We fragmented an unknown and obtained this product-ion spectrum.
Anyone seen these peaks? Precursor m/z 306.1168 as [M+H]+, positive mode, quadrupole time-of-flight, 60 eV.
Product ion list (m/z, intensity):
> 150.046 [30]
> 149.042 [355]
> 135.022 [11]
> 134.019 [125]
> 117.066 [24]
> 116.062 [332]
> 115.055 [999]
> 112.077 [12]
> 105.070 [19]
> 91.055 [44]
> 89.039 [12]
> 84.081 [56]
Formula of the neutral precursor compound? C16H19NO3S. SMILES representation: O=C(O)C1CCCN(C(=O)C2SCCc3ccccc32)C1.
